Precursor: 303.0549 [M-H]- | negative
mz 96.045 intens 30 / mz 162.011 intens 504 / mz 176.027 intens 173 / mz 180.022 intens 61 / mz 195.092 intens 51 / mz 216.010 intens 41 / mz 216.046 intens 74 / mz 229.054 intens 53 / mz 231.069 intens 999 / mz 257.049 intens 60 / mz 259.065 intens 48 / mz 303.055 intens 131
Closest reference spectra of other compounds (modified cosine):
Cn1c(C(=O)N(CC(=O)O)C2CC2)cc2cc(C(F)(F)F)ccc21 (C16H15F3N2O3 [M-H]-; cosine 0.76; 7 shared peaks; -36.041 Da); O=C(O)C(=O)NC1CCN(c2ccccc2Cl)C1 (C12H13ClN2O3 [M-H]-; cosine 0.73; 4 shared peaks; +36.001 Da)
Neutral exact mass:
304.0615
Based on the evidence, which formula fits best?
C15H13ClN2O3
What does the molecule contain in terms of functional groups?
carboxylic acid; amide; benzene ring; pyridine; aryl chloride
Report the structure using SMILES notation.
O=C(O)CN(C(=O)c1ccnc2cc(Cl)ccc12)C1CC1
MS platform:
Orbitrap ID-X
Which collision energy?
merged NCE 20/30/60
